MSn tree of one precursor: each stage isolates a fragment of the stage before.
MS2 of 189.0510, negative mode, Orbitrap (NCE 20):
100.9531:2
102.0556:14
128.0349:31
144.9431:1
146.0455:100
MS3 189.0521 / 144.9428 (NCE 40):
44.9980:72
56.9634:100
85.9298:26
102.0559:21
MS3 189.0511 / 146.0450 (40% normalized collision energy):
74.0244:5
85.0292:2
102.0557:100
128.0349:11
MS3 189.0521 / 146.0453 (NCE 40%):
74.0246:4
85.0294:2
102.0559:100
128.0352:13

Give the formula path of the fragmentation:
C6H9N2O5-, minus CHNO gives C5H8NO4-
C6H9N2O5-, minus CHNO gives C5H8NO4-
{"adduct": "[M-H]-", "formula": "C6H10N2O5", "smiles": "NC(=O)NC(CCC(=O)O)C(=O)O", "name": "Carglumic acid", "reported_from": "Homo sapiens, Caenorhabditis elegans"}
